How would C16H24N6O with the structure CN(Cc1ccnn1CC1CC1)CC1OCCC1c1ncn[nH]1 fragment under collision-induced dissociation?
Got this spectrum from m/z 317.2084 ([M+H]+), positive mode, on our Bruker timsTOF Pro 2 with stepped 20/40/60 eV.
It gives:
**5 to 30%** 286.1670 [C15H20N5O+] 181.1091 [C8H13N4O+] 166.1345 [C9H16N3+] 108.0815 [C7H10N+] 95.0611 [C5H7N2+] 80.0504 [C5H6N+]
**over 30%** 317.2093 [C16H25N6O+] 152.0825 [C7H10N3O+] 135.0922 [C8H11N2+] 107.0610 [C6H7N2+] 81.0458 [C4H5N2+]
